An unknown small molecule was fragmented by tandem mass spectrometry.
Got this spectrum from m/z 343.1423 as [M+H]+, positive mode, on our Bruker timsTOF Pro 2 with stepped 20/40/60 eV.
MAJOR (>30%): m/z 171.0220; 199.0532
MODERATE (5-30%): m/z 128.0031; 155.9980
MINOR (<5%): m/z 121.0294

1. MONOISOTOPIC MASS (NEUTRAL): 342.1346
2. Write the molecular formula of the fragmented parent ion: C16H24ClN2O4+
3. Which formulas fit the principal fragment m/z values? 155.9980 C7H5ClO2+, 128.0031 C6H5ClO+, 121.0294 C7H5O2+
4. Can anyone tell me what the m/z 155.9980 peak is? C7H5ClO2+
5. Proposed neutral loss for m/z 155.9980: C9H19N2O2
6. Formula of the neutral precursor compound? C16H23ClN2O4
7. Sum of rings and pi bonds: 6
8. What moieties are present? amide, methoxy, tertiary amine, benzene ring, morpholine, aryl chloride
9. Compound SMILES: CCOc1c(Cl)cc(CN2CCOC(C)C2C(N)=O)cc1OC
10. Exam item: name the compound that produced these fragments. (2R,3S)-4-[(3-chloro-4-ethoxy-5-methoxyphenyl)methyl]-2-methylmorpholine-3-carboxamide
